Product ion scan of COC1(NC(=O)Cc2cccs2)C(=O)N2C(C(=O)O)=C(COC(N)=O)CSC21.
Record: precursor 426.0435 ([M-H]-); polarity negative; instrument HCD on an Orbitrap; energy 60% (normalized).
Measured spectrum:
No.	ProductMz	INTENSITY	ion
1	41.998	87	CNO-
2	57.975	24	CNS-
3	60.009	100	CH2NO2-
4	60.975	50
5	96.999	34	C4H3NS-
6	98.006	9	C4H4NS-
7	110.006	9	C5H4NS-
8	122.006	14	C6H4NS-
9	122.990	24	C6H3OS-
10	137.017	6
11	138.967	8
12	178.986	6	C7HNO5-
